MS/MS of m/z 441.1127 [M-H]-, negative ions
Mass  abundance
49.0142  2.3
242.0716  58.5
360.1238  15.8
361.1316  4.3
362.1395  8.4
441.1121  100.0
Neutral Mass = 442.1212
Candidate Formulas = C18H19ClN10S (-0.8 ppm), C23H18N6O2S (-2.8 ppm), C31H14N4 (-4.2 ppm); 152 CHNOPSFCl formulas within 5 ppm
Formula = C23H18N6O2S
Fragments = 362.1395 C23H16N5-; 361.1316 C23H15N5-; 360.1238 C23H14N5-
Groups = aniline nitrogen; sulfonamide; benzene ring; imidazole; pyrimidine
Smiles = NS(=O)(=O)c1ccc(Nc2nc(-c3cccc(-c4ccccc4)c3)c3[nH]cnc3n2)cc1
Name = CDK2 inhibitor 73
Instrument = Orbitrap ID-X
Collision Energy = NCE 20/60 merged
